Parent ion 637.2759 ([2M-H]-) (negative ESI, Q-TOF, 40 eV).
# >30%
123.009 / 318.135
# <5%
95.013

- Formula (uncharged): C17H21NO5
- Structure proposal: C(=O)(C1COc2ccc(O)cc2O1)N1CC(C2CCOCC2)C1
